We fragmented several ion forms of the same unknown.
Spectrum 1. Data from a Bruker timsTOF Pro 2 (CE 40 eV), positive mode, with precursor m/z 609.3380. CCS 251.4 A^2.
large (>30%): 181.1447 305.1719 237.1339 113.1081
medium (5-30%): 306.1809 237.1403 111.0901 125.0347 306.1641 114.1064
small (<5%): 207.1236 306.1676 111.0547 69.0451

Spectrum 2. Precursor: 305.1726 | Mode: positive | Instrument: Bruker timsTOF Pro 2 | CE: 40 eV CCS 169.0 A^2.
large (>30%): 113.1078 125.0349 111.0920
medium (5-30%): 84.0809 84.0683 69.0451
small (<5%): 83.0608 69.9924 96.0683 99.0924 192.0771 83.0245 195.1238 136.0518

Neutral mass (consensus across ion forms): 304.1654 from 609.3380 as [2M+H]+; 304.1653 from 305.1726 as [M+H]+
Q: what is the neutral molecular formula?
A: C14H20N6O2
Q: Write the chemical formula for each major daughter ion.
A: from the [M+H]+ precursor, 125.0349 C5H5N2O2+; 113.1078 C6H13N2+; 111.0920 C6H11N2+; 84.0809 C5H10N+; 84.0683 C4H8N2+
Q: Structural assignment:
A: CCN1CCN(C(=O)Nc2cc(C)on2)CC1c1ncc[nH]1
